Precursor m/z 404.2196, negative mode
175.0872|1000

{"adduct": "[M+HCOO]-", "formula": "C20H29N3O3", "smiles": "CC(C)CC1CC(NC(=O)Nc2cccc(C(=O)NC3CC3)c2)CCO1", "instrument": "Bruker timsTOF Pro 2", "collision_energy": "40 eV", "ccs": "206.6"}
